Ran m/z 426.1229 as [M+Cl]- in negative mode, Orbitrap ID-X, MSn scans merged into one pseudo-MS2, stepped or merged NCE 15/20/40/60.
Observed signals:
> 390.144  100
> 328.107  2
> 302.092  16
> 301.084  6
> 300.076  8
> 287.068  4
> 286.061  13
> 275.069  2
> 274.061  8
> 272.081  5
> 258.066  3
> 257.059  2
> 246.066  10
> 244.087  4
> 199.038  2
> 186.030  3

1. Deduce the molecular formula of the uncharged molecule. C22H21N3O4
2. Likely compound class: Benzodiazines
3. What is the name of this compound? Icotinib
4. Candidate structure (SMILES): C#Cc1cccc(Nc2ncnc3cc4c(cc23)OCCOCCOCCO4)c1
